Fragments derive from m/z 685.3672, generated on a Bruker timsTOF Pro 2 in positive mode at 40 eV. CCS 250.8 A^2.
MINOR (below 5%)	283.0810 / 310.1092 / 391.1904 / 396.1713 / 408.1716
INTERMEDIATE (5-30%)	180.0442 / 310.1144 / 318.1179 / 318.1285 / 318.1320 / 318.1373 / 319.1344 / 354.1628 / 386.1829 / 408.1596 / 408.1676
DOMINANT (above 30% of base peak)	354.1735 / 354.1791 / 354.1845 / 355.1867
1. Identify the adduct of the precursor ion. [2M+Na]+
2. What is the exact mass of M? 331.1896
3. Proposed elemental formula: C18H25N3O3
4. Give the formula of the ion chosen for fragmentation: C36H50N6NaO6+
5. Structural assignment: Cc1ccc(CCC(=O)NCC(=O)N2CCCC(C(N)=O)C2)cc1
